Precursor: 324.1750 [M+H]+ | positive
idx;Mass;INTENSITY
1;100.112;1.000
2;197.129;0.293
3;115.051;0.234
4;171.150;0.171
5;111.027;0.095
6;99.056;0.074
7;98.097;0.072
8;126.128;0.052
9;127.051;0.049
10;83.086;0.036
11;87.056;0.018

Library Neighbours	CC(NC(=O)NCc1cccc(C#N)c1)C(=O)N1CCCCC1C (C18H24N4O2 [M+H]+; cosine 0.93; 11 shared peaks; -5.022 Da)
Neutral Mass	323.1667
Candidate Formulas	C14H19F2N7 (+2.2 ppm), C16H25N3O2S (+3.0 ppm), C11H23F2N7S (-8.2 ppm), C21H25NS (-9.4 ppm); 28 CHNOPSFCl formulas within 10 ppm
Formula	C16H25N3O2S
Smiles	CC(NC(=O)NCCc1cccs1)C(=O)N1CCCCC1C
Instrument	Bruker timsTOF Pro 2
Collision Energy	40 eV
Ccs	254.1
